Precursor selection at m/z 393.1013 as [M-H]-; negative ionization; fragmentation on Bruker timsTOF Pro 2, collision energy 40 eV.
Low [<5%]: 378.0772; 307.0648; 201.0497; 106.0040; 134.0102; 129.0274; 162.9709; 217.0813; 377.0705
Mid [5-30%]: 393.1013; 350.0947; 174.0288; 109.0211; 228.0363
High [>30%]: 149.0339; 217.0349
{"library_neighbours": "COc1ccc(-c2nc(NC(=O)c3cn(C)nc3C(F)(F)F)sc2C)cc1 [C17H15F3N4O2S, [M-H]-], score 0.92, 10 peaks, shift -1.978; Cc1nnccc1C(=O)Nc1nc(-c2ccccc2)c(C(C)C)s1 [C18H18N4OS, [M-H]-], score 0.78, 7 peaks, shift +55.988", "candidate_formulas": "C18H17F3N4OS (+2.7 ppm), C12H20ClFN8O2S (-4.2 ppm), C14H16FN8O3P (+4.8 ppm), C12H20Cl2F4N6 (+5.9 ppm); 188 CHNOPSFCl formulas within 10 ppm", "formula": "C18H17F3N4OS", "precursor_ion": "C18H16F3N4OS-", "smiles": "FC(F)(F)c1nn(C)cc1C(=O)Nc1nc(-c2ccccc2)c(C(C)C)s1", "name": "1-methyl-N-[4-phenyl-5-(propan-2-yl)-1,3-thiazol-2-yl]-3-(trifluoromethyl)-1H-pyrazole-4-carboxamide"}
